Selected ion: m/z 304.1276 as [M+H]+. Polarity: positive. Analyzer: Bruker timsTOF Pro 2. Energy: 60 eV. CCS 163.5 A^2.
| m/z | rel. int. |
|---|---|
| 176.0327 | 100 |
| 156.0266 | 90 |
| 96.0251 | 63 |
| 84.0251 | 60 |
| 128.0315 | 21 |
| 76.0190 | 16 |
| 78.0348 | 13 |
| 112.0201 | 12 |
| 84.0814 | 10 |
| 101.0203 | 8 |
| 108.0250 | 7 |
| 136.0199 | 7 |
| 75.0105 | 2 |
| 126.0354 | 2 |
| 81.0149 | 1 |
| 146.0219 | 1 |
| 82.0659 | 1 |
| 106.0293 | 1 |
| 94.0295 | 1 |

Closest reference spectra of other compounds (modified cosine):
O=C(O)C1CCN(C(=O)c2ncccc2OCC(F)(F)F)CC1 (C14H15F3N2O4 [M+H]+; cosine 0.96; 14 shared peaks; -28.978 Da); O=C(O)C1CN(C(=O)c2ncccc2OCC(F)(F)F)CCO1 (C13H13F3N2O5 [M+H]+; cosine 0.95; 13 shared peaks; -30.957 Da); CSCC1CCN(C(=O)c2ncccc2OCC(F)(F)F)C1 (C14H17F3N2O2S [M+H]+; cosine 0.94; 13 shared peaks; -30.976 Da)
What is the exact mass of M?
303.1195
What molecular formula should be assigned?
C13H16F3N3O2
Annotate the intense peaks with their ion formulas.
176.0327 C7H5F3NO+, 136.0199 C7H3FNO+, 84.0814 C5H10N+
The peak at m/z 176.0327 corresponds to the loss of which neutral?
C6H12N2O
Which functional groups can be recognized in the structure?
amide; primary amine; pyridine; piperidine; trifluoromethyl
Propose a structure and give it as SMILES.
NC1CCN(C(=O)c2ncccc2OCC(F)(F)F)CC1
